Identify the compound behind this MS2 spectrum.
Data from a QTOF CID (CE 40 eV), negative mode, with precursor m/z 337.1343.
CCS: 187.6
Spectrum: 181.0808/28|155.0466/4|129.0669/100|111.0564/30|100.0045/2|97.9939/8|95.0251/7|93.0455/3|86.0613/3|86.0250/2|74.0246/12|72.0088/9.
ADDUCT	[M-H]-
FORMULA	C15H22N4O3S
SMILES	NC(=O)C1CN(C(=O)Nc2ncc(C3CCCCC3)s2)CCO1
NAME	N4-(5-cyclohexyl-1,3-thiazol-2-yl)morpholine-2,4-dicarboxamide
